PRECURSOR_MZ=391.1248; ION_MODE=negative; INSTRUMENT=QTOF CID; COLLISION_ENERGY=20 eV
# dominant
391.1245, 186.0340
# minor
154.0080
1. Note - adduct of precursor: [M-H]-
2. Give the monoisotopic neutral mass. 392.1318
3. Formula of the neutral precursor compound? C18H21FN4O3S
4. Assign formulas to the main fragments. 186.0340 C6H8N3O2S-
5. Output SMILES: COC(=O)CCc1nnc(NC(=O)NC2(c3ccc(F)cc3)CCCC2)s1
